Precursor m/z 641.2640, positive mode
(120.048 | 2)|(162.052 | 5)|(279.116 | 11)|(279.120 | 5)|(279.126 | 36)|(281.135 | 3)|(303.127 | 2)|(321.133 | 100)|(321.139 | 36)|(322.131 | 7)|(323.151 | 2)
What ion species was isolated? [2M+H]+
Formula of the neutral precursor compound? C18H16N4O2
Precursor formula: C36H33N8O4+
Unsaturation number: 13
Can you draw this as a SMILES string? CC(=O)Nc1ccc(C(=O)Nc2ccc(-c3cc[nH]n3)cc2)cc1
Instrument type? Bruker timsTOF Pro 2
Which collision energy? 40 eV
CCS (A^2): 264.6
